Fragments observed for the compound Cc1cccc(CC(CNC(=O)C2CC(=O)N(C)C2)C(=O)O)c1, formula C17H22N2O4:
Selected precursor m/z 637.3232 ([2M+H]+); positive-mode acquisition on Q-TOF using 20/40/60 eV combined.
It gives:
126.0551 | 3% <C6H8NO2+> / 131.0862 | 6% <C10H11+>
143.0823 | 23% <C6H11N2O2+> / 147.0818 | 4% <C10H11O+>
159.0812 | 59% <C11H11O+> / 258.1129 | 8% <C15H16NO3+>
301.1553 | 25% <C17H21N2O3+> / 319.1660 | 100% <C17H23N2O4+>
637.3237 | 2%
Collision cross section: 243.4
